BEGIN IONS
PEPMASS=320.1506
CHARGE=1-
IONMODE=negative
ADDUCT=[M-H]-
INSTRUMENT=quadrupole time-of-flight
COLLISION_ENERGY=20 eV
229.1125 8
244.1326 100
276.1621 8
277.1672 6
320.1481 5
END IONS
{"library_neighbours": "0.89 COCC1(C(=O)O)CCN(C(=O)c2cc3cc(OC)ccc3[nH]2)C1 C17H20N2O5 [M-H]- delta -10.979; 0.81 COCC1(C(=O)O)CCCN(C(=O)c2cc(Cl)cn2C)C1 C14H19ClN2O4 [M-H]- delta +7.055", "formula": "C17H23NO5", "fragments": "276.1621 C16H22NO3-, 244.1326 C15H18NO2-", "neutral_losses": "CO2 (carbon dioxide) to 276.1621", "rdbe": "7", "smiles": "COc1c(C)cc(C(=O)N2CC(OC)CC2CC(=O)O)cc1C"}
